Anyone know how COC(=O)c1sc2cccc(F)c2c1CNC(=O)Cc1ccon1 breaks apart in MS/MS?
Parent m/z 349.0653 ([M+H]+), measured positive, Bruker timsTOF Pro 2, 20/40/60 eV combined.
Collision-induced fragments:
(145.0112, 5%)
(152.0095, 5%) <C8H5FS+>
(165.0174, 32%) <C9H6FS+>
(178.9966, 7%) <C9H4FOS+>
(193.0124, 64%) <C10H6FOS+>
(195.0156, 6%) <C9H6FNOS+>
(208.0231, 14%) <C10H7FNOS+>
(209.0174, 3%)
(223.0230, 100%) <C11H8FO2S+>
(225.0197, 6%)
(317.0404, 3%) <C15H10FN2O3S+>
(349.0660, 3%) <C16H14FN2O4S+>
Collision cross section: 170.6
